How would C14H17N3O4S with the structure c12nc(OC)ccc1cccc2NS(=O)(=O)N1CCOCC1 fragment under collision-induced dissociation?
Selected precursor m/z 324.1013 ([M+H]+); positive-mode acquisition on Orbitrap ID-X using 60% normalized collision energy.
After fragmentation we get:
173.0704 1000 [C10H9N2O+]
171.0548 66 [C10H7N2O+]
161.0703 490 [C9H9N2O+]
159.0547 73 [C9H7N2O+]
158.0468 163
155.0597 163 [C10H7N2+]
146.0595 141 [C9H8NO+]
145.0754 405 [C9H9N2+]
145.0517 63 [C9H7NO+]
144.0676 63 [C9H8N2+]
143.0598 875 [C9H7N2+]
134.0595 114
128.0489 152
118.0646 125 [C8H8N+]
116.0489 449 [C8H6N+]
88.0752 146 [C4H10NO+]
